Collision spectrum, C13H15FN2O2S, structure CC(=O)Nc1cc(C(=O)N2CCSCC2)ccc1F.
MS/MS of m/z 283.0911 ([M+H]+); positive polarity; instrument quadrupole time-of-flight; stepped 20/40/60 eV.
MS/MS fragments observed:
strong (>30%): 180.046 [C9H7FNO2+]
medium (5-30%): 90.035 110.041 [C6H5FN+] 138.036 [C7H5FNO+]
weak (<5%): 83.030 152.051 [C8H7FNO+] 283.092 [C13H16FN2O2S+]
CCS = 163.1
